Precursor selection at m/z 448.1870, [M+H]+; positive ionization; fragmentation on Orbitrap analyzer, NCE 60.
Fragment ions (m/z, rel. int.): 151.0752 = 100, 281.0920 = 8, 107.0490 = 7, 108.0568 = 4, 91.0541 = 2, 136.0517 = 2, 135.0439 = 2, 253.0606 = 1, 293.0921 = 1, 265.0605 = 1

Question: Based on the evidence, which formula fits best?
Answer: C25H25N3O5
Question: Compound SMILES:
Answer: CCN1C(=O)c2cc(NC(=O)NCc3ccc(OC)c(OC)c3)ccc2Oc2ccccc21
